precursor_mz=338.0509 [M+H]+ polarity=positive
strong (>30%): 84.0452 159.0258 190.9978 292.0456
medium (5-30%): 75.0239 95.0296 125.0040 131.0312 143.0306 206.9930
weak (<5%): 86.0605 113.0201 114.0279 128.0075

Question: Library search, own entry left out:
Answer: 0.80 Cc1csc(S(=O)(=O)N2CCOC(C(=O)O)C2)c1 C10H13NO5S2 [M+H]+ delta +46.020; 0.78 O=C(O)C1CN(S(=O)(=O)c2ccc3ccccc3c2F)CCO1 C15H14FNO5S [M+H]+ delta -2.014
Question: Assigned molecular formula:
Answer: C12H13F2NO6S
Question: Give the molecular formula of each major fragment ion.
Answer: 292.0456 C11H12F2NO4S+, 143.0306 C7H5F2O+, 84.0452 C4H6NO+
Question: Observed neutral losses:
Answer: CH2O2 (formic acid (or H2O + CO)) to 292.0456
Question: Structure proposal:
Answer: COc1cc(F)c(S(=O)(=O)N2CCOC(C(=O)O)C2)cc1F
Question: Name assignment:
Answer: 4-(2,5-difluoro-4-methoxybenzenesulfonyl)morpholine-2-carboxylic acid
Question: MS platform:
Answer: Bruker timsTOF Pro 2
Question: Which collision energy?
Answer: stepped 20/40/60 eV
Question: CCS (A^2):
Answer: 164.0
